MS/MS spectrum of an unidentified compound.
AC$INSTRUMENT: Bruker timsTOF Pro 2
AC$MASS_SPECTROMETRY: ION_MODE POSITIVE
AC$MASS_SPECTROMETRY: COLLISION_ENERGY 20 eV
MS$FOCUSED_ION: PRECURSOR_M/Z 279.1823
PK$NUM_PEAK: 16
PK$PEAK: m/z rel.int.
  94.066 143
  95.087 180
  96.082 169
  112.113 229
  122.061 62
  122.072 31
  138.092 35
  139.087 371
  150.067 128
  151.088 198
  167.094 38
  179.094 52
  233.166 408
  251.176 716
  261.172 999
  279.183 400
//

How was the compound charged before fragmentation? [M+H]+
Q: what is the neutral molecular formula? C14H22N4O2
What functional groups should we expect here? amide; alcohol
What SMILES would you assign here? O=C(NCC1CCCCC1O)C1CCc2[nH]nnc2C1
